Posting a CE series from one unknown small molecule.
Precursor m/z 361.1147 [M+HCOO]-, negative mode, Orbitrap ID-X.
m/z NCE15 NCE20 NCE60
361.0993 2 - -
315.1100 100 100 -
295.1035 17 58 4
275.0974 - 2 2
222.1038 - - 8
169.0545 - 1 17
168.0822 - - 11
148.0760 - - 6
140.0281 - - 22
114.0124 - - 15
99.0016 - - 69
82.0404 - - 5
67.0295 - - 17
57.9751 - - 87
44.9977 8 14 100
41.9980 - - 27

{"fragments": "315.1100 C13H17F2N4OS-; 295.1035 C13H16FN4OS-; 67.0295 C3H3N2-; 41.9980 CNO-", "formula": "C13H18F2N4OS", "smiles": "Cc1nnc(N2CC(NC(=O)C3CCC(F)(F)CC3)C2)s1"}
